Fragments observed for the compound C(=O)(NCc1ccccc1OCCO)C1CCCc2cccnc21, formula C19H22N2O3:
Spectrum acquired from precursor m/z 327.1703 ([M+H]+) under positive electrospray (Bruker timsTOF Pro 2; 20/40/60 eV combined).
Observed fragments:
abundant (>30%): m/z 105.070 [C8H9+] 132.081 [C9H10N+] 133.065 [C9H9O+] 151.076 [C9H11O2+] 327.171 [C19H23N2O3+]
less abundant (5-30%): m/z 77.039 [C6H5+] 79.054 [C6H7+] 107.050 [C7H7O+] 117.058 [C8H7N+] 177.103 [C10H13N2O+]
low abundance (<5%): m/z 91.054 [C7H7+] 103.055 [C8H7+] 130.066 [C9H8N+] 160.076 [C10H10NO+] 189.102 [C11H13N2O+]
